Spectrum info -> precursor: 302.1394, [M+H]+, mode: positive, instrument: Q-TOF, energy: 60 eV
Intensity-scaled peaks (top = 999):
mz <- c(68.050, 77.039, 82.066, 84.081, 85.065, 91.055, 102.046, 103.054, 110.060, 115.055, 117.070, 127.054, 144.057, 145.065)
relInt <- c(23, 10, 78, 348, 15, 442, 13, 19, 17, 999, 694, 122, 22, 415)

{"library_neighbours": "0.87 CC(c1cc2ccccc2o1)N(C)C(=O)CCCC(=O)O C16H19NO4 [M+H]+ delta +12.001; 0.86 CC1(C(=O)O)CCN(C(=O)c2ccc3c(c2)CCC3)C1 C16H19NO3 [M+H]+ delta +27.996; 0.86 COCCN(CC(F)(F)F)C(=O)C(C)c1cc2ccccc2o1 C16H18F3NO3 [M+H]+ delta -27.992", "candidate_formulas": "C17H19NO4 (+2.4 ppm), C8H24N5O3PS (-5.4 ppm), C7H18ClF2N9 (-6.8 ppm), C18H20FNS (+6.9 ppm), C7H21Cl2N9 (+8.1 ppm); 31 CHNOPSFCl formulas within 10 ppm", "formula": "C17H19NO4", "fragments": "145.065 C10H9O+; 127.054 C10H7+; 117.070 C9H9+; 115.055 C9H7+; 91.055 C7H7+; 84.081 C5H10N+; 82.066 C5H8N+", "smiles": "CC(C(=O)N1CCC(C)(C(=O)O)C1)c1cc2ccccc2o1", "name": "1-[2-(1-benzofuran-2-yl)propanoyl]-3-methylpyrrolidine-3-carboxylic acid"}
